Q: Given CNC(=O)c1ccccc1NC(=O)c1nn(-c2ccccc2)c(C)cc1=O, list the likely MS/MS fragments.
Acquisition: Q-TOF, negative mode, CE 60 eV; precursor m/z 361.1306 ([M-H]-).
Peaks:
158.0599 999
130.0651 33
117.0454 167 C7H5N2-
116.0512 406 C8H6N-
104.0527 35 C7H6N-
92.0566 50
92.0503 139 C6H6N-
91.0294 79 C5H3N2-
